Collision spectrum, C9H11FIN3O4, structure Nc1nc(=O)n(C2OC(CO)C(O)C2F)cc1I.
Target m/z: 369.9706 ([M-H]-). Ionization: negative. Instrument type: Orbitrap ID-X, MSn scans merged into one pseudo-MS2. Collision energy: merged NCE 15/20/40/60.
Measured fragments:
High [30-100%]: 126.905
Mid [5-30%]: 41.998; 236.932; 326.963; 369.969
Low [0-5%]: 258.936; 306.959; 349.962
